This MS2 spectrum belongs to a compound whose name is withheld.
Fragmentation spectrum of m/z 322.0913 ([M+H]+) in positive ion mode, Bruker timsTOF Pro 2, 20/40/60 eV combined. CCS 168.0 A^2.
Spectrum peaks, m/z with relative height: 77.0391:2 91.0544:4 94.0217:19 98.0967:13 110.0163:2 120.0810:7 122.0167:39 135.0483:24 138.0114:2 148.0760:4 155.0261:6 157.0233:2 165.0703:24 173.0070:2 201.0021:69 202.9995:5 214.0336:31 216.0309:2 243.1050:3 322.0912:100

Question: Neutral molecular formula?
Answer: C16H16FNO3S
Question: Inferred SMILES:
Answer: O=S(C)(=O)c1ccc(F)c(C(=O)N(C)c2cccc(C)c2)c1
